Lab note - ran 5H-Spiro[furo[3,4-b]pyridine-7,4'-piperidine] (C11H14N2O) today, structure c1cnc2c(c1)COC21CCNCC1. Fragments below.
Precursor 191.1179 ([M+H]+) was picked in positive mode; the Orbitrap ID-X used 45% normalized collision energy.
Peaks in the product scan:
+++ (above 30% of base peak) | 162.0911
++ (5-30%) | 144.0806 147.0676 191.1176
+ (below 5%) | 134.0598 132.0806 119.0727
